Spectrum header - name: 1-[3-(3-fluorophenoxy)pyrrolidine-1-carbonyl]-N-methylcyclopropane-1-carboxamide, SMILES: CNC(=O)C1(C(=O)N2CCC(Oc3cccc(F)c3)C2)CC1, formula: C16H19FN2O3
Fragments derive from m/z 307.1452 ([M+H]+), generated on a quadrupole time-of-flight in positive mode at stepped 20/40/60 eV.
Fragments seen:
ion 69.033: 0.193 (C4H5O+), ion 70.066: 0.057 (C4H8N+), ion 95.029: 0.082 (C6H4F+), ion 97.029: 0.388 (C5H5O2+), ion 109.045: 0.457 (C7H6F+), ion 114.055: 0.098 (C5H8NO2+), ion 125.040: 0.187 (C7H6FO+), ion 126.055: 0.894 (C6H8NO2+), ion 135.060: 0.078 (C9H8F+), ion 137.040: 0.360 (C8H6FO+), ion 163.056: 0.389 (C10H8FO+), ion 164.069: 0.201, ion 165.072: 0.173 (C10H10FO+), ion 180.046: 0.191 (C9H7FNO2+), ion 182.098: 0.226 (C10H13FNO+), ion 191.051: 0.079 (C11H8FO2+), ion 208.077: 0.195 (C11H11FNO2+), ion 276.103: 1.000 (C15H15FNO3+), ion 289.136: 0.097 (C16H18FN2O2+), ion 307.146: 0.572 (C16H20FN2O3+)
Ion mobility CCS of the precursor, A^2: 170.5
